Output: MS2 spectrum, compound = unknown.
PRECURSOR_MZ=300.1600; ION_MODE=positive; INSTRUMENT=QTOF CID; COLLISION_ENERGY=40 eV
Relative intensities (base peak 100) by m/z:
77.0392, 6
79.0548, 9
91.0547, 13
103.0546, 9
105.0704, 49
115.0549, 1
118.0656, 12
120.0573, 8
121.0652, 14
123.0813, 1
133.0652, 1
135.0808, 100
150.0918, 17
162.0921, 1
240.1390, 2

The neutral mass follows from [M+H]+ as 300.1600 - 1.0073 = 299.1527 Da.
A 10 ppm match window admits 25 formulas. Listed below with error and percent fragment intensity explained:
C18H21NO3 +1.9 ppm, 100%
C12H22N5O2P +5.4 ppm, 100%
C11H18FN7O2 +7.1 ppm, 100%
Result: C18H21NO3 (+1.9 ppm, RDBE 9). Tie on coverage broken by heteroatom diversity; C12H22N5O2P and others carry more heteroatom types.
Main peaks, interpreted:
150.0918 C9H12NO+, loss of C9H10O2
135.0808 C9H11O+, loss of C9H11NO2
121.0652 C8H9O+, loss of C10H13NO2
120.0573 C8H8O+, loss of C10H14NO2
118.0656 C8H8N+, loss of C10H14O3
105.0704 C8H9+, loss of C10H13NO3
103.0546 C8H7+, loss of C10H15NO3
91.0547 C7H7+, loss of C11H15NO3; benzyl/tropylium
79.0548 C6H7+, loss of C12H15NO3
Proposed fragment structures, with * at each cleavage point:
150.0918 *NCCc1ccccc1OC
135.0808 *CCc1ccccc1OC
118.0656 *NCCc1ccccc1*
105.0704 *CCc1ccccc1*
Conclusion: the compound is COc1ccccc1CCNC(=O)C(OC)c1ccccc1, formula C18H21NO3.
